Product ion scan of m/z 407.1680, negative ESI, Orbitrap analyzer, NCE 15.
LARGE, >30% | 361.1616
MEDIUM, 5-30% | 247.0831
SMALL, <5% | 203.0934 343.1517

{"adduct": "[M+HCOO]-", "formula": "C16H22N6O4", "fragments": "361.1616 C16H21N6O4-; 247.0831 C11H11N4O3-; 203.0934 C10H11N4O-", "np_class": "Amino acids and Peptides; Small peptides; Tripeptides", "smiles": "NC(=O)C1CCCN1C(=O)C(Cc1cnc[nH]1)NC(=O)C1CCC(=O)N1", "name": "protirelin"}
